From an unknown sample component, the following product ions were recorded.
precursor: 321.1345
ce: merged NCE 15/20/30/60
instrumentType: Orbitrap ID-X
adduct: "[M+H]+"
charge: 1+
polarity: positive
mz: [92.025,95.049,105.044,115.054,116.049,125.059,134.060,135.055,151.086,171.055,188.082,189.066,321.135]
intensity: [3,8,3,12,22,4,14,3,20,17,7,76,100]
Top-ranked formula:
C18H16N4O2
Annotated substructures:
amide; methoxy; benzene ring; pyrazole
Q: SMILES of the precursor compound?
COc1ccc(C=NNC(=O)c2cc(-c3ccccc3)n[nH]2)cc1
